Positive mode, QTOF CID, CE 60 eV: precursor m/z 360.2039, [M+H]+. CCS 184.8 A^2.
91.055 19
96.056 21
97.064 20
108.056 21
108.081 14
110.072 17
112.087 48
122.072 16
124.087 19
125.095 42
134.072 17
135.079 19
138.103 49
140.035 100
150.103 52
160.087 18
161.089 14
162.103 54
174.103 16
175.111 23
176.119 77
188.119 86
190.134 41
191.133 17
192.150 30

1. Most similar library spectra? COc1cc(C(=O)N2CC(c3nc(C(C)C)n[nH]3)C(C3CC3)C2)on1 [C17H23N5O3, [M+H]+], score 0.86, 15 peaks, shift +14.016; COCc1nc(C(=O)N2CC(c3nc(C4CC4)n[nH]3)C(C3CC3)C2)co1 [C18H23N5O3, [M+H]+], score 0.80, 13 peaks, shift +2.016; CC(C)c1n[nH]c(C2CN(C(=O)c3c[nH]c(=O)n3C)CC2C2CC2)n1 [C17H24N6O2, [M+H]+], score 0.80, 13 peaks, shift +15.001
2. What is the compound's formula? C18H25N5O3
3. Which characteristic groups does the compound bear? amide, methoxy, pyrrolidine
4. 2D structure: c1(C(=O)N2CC(c3nc(C(C)C)n[nH]3)C(C3CC3)C2)coc(COC)n1
